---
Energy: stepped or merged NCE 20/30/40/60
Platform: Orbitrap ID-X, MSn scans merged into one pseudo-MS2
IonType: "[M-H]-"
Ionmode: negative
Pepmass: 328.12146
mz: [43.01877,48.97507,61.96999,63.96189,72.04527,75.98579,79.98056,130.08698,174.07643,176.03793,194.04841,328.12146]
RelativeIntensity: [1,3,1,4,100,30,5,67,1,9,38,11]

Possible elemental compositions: C11H17ClFN9 (+2.4 ppm), C15H23NO5S (-2.9 ppm), C13H17F2N5O3 (-3.7 ppm); 22 CHNOPSFCl formulas within 5 ppm
Anyone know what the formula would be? C15H23NO5S
Determine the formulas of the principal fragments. 194.04841 C6H12NO4S-; 130.08698 C6H12NO2-; 72.04527 C3H6NO-
From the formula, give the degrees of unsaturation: 5
Substructures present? alcohol, methoxy, sulfonamide, benzene ring
Best-matching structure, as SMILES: N(CC1(O)CCOCC1)S(=O)(=O)CCc1ccc(OC)cc1
